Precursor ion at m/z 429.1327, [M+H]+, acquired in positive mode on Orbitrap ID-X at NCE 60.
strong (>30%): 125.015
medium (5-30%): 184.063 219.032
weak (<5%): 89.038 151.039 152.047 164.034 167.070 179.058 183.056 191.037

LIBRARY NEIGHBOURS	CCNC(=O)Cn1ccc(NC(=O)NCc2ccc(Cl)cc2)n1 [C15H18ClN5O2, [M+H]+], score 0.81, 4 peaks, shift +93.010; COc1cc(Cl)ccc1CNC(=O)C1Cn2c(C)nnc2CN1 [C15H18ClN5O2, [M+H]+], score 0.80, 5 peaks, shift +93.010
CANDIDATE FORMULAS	C21H21ClN4O4 (+0.7 ppm), C18H30ClFO4S2 (-0.9 ppm), C20H25ClO8 (+3.8 ppm), C30H20OS (+4.5 ppm); 126 CHNOPSFCl formulas within 5 ppm
FORMULA	C21H21ClN4O4
DIAGNOSTIC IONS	125.015 = chlorobenzyl
GROUPS	amide; methoxy; benzene ring; pyrazole; aryl chloride
SMILES	n1(Cc2ccc(Cl)cc2)ccc(C(=O)NN=Cc2ccc(OC)c(OC)c2OC)n1
